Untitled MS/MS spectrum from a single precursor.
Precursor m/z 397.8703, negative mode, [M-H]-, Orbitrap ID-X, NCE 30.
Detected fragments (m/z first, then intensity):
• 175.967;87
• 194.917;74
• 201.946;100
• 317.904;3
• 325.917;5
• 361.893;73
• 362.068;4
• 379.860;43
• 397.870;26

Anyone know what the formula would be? C13H6Cl5NO3. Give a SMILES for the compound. O=C(Nc1cc(Cl)cc(Cl)c1O)c1c(O)c(Cl)cc(Cl)c1Cl. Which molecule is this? Oxyclozanide.
